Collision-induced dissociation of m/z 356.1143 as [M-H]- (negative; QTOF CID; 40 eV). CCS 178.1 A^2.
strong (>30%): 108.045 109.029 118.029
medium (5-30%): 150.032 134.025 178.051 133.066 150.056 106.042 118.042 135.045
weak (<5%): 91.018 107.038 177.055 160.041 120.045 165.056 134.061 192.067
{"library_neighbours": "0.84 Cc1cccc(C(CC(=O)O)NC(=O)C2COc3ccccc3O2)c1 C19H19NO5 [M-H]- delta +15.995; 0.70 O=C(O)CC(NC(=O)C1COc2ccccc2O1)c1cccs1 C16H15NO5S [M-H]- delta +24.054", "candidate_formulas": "C19H19NO6 (+0.9 ppm), C20H23NOS2 (-1.5 ppm), C12H16F5N5O2 (-2.4 ppm), C14H28ClNO3S2 (+4.7 ppm), C13H28NO4PS2 (+5.2 ppm); 75 CHNOPSFCl formulas within 10 ppm", "formula": "C19H19NO6", "fragments": "150.032 C8H6O3-; 118.029 C7H4NO-; 109.029 C6H5O2-", "smiles": "COc1cc(C(=O)O)ccc1CCNC(=O)C1COc2ccccc2O1"}
